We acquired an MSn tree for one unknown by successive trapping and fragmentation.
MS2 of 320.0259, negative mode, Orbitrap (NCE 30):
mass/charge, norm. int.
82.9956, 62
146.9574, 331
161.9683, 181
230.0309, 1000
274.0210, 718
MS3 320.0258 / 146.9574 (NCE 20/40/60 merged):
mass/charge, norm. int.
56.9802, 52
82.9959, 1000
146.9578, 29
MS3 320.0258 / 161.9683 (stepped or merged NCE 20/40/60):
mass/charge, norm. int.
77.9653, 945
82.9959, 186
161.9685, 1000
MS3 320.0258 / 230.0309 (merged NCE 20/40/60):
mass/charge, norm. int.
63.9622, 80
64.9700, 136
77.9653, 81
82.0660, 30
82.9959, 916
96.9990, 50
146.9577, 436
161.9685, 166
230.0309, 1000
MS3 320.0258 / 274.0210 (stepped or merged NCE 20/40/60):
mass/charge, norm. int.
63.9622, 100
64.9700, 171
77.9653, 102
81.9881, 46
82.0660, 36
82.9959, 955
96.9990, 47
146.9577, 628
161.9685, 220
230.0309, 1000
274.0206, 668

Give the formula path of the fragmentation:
C11H14NO6S2-, minus C7H11NO4 gives C4H3O2S2-
C11H14NO6S2-, minus C7H10O4 gives C4H4NO2S2-
C11H14NO6S2-, minus C2H2O4 gives C9H12NO2S2-
C11H14NO6S2-, minus CH2O2 gives C10H12NO4S2-
Which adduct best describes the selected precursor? [M+HCOO]-. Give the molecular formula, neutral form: C10H13NO4S2. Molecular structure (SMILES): c1ccsc1S(=O)(=O)N1CCC(C(=O)O)CC1.
